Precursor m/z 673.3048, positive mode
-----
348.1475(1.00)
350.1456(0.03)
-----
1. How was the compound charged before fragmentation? [2M+Na]+
2. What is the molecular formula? C14H23N5O2S
3. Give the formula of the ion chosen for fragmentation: C28H46N10NaO4S2+
4. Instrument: Bruker timsTOF Pro 2
5. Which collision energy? 20 eV
6. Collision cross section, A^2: 258.9
